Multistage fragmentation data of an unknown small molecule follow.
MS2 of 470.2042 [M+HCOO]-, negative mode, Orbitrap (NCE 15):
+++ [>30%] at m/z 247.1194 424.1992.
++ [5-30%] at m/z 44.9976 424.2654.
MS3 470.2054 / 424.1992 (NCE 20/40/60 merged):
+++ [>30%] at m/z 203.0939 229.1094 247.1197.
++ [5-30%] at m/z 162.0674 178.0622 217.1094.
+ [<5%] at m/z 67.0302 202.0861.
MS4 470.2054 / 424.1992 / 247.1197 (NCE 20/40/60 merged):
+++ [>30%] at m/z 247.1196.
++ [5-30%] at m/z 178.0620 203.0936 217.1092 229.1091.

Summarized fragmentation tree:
C23H28N5O6-, minus CH2O2 gives C22H26N5O4-, minus C10H11NO2 gives C12H15N4O2-
1. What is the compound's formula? C22H27N5O4
2. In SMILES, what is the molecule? CCOc1ccc(NC(=O)Cn2c(N3CCOCC3)nc3cc(C)n(C)c3c2=O)cc1
3. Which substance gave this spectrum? 2-[5,6-DIMETHYL-2-(MORPHOLIN-4-YL)-4-OXO-3H,4H,5H-PYRROLO[3,2-D]PYRIMIDIN-3-YL]-N-(4-ETHOXYPHENYL)ACETAMIDE
